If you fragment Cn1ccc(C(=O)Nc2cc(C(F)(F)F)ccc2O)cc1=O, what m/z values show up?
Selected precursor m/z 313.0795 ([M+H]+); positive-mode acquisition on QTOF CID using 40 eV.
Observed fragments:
mz,intensity
67.0176,59
78.0340,158
80.0495,714
108.0448,798
109.0524,360
126.0562,119
136.0400,999
275.0635,296
295.0692,178
